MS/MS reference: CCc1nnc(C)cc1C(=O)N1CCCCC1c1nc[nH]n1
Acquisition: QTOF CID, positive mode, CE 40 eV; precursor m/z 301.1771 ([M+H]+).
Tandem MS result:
77.039,65
84.082,19
91.055,27
93.071,32
108.070,9
121.077,32
123.067,18
123.092,100
134.072,7
136.087,17
149.072,78
151.087,88
151.098,72
179.093,8
232.145,9
301.178,20
